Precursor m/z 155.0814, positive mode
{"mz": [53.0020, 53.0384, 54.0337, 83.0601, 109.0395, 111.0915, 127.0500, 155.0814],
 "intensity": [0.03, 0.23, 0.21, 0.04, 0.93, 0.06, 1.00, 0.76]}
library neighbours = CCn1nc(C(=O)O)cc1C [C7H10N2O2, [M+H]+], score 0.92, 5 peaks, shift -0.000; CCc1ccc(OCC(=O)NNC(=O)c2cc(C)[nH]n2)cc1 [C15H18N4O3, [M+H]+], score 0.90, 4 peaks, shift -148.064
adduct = [M+H]+
candidate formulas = C7H10N2O2 (-0.7 ppm)
formula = C7H10N2O2
fragments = 127.0500 C5H7N2O2+; 111.0915 C6H11N2+; 109.0395 C5H5N2O+
smiles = CCn1nc(C)cc1C(=O)O
instrument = Orbitrap ID-X, MSn scans merged into one pseudo-MS2
collision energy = stepped or merged NCE 20/30/40/60
